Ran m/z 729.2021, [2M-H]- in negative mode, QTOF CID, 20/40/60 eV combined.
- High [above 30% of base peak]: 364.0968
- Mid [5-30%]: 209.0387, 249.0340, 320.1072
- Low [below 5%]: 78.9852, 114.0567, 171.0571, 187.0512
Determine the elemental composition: C16H19N3O5S
Peak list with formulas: 320.1072 C15H18N3O3S-; 249.0340 C11H9N2O3S-; 209.0387 C9H9N2O2S-; 171.0571 C10H7N2O-
Functional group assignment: carboxylic acid, amide, sulfone, benzene ring, pyrrolidine, imidazole
Tentative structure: CS(=O)(=O)Cc1nc2ccccc2n1CC(=O)N1CCCC1C(=O)O
